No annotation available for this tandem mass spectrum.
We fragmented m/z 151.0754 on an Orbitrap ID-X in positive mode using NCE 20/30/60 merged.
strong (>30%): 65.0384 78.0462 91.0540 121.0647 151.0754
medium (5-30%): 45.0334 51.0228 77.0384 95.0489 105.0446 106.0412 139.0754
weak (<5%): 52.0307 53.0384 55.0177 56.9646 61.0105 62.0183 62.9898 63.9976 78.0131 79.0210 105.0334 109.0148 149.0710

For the [M+H-H2O]+ case the neutral comes to 151.0754 + 17.0033 = 168.0787 Da.
My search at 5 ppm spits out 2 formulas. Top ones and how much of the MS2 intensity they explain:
C9H12O3 +0.3 ppm, 93%
Fragment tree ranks C9H12O3 first (+0.3 ppm, RDBE 4).
My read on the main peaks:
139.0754 C8H11O2+, loss of C
121.0647 C8H9O+, loss of formaldehyde (CH2O); methoxybenzyl
95.0489 C6H7O+, loss of C3H4O
91.0540 C7H7+, loss of C2H4O2; benzyl/tropylium
78.0462 C6H6+, loss of C3H5O2
The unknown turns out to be 2,4-Dimethoxybenzyl alcohol; its formula is C9H12O3 and its SMILES is COc1ccc(CO)c(OC)c1.
Into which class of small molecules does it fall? Methoxybenzenes
